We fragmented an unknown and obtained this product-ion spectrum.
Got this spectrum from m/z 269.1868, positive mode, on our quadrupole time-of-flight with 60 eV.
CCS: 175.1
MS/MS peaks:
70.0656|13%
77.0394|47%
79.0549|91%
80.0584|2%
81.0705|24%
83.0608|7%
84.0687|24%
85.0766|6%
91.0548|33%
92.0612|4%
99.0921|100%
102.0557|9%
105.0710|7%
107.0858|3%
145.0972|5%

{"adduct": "[M+H]+", "neutral_mass": "268.1787", "precursor_ion": "C14H25N2O3+", "fragments": "99.0921 C5H11N2+, 91.0548 C7H7+, 81.0705 C6H9+, 79.0549 C6H7+, 77.0394 C6H5+", "formula": "C14H24N2O3", "rdbe": "4", "groups": "carboxylic acid; amide; tertiary amine; piperazine", "smiles": "OC(=O)CN1CCN(C(=O)CCC2CCCC2)CC1"}
